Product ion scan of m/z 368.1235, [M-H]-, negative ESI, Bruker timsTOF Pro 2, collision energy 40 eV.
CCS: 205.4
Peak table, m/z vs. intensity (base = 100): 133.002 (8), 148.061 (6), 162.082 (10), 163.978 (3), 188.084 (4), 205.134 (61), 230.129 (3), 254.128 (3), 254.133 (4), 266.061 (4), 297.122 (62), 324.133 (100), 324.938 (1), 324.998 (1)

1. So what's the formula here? C17H18F3N3O3
2. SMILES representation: CCN(C(=O)c1ccc(-n2ncc(C(=O)O)c2C(F)(F)F)cc1)C(C)C
